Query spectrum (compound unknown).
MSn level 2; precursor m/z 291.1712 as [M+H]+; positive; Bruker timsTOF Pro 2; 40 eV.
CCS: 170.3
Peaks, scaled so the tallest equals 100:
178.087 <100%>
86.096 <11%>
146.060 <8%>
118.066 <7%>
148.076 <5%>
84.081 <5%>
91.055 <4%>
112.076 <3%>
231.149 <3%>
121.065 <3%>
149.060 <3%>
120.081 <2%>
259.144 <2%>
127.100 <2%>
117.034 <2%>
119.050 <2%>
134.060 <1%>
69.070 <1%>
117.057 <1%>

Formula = C16H22N2O3
Smiles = COC(=O)c1ccc(C)c(NCC(=O)N2CCCCC2)c1
